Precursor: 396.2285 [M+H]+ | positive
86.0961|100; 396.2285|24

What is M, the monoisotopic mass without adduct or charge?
395.2209
Molecular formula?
C23H29N3O3
Give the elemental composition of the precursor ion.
C23H30N3O3+
Fragment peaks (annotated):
86.0961 C5H12N+
Precursor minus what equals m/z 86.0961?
C18H18N2O3
Proper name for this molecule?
CINPA1
Structural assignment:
CCOC(=O)Nc1ccc2c(c1)N(C(=O)CN(CC)CC)c1ccccc1CC2
Instrument:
Orbitrap ID-X
Collision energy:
NCE 20%
